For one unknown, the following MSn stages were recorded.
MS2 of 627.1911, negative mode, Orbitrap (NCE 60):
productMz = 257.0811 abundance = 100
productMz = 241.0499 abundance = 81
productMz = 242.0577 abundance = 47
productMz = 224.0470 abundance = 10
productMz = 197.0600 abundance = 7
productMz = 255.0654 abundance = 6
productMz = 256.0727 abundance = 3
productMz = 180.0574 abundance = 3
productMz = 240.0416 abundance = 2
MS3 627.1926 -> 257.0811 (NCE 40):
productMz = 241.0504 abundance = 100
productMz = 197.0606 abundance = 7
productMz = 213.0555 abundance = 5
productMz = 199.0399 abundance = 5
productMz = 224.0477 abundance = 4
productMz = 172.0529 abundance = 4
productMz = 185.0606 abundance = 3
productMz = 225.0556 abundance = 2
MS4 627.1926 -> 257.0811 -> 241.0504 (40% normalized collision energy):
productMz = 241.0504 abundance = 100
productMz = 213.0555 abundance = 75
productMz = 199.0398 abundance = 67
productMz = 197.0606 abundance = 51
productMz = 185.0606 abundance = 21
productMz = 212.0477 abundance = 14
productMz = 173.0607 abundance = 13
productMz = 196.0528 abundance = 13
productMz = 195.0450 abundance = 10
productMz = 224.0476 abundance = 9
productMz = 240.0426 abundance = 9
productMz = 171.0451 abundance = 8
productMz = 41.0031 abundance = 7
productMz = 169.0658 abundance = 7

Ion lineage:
C28H35O16- -(C13H22O12)-> C15H13O4- -(CH4)-> C14H9O4-
Q: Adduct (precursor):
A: [M+HCOO]-
Q: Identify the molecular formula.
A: C27H34O14
Q: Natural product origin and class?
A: Shikimates and Phenylpropanoids; Stilbenoids
Q: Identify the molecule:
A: Gnetifolin K
Q: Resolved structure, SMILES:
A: COc1cc(C=Cc2cc(O)cc(OC3OC(CO)C(O)C(O)C3O)c2)ccc1OC1OC(CO)C(O)C(O)C1O
Q: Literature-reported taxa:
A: Gnetum gnemon
